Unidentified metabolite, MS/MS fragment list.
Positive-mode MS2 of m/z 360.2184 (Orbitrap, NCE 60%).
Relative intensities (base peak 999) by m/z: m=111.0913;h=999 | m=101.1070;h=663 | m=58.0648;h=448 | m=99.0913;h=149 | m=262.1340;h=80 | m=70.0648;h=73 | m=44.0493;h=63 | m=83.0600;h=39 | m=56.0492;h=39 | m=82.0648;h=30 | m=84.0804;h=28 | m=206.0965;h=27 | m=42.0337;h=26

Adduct [M+H]+ -> M = 360.2184 - 1.0073 = 359.2111 Da
16 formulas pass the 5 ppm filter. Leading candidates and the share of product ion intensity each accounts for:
C22H25N5 +0.4 ppm, 100%
C14H26F5N5 +0.8 ppm, 100%
C14H29N7O2S +2.2 ppm, 100%
C19H26FN5O -2.8 ppm, 96%
C21H30ClN3 -4.7 ppm, 96%
Rather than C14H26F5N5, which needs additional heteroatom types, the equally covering C22H25N5 is selected (+0.4 ppm, RDBE 13).
The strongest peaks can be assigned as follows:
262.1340 C17H16N3+, loss of C5H10N2
111.0913 C6H11N2+, loss of C16H15N3
101.1070 C5H13N2+, loss of C17H13N3
99.0913 C5H11N2+, loss of C17H15N3
83.0600 C4H7N2+, loss of C18H19N3
70.0648 C4H8N+, loss of C18H18N4
58.0648 C3H8N+, loss of C19H18N4
56.0492 C3H6N+, loss of C19H20N4
44.0493 C2H6N+, loss of C20H20N4
Matched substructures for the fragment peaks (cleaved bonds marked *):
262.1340 *C=Nc1nc2c(c(-c3ccccc3)c1C#N)CCCC2
101.1070 *N1CCN(C)CC1
99.0913 *N1CCN(C)CC1
83.0600 *N1CCN(*)CC1
Candidate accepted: C1CN(C=Nc2nc3c(c(-c4ccccc4)c2C#N)CCCC3)CCN1C, C22H25N5.
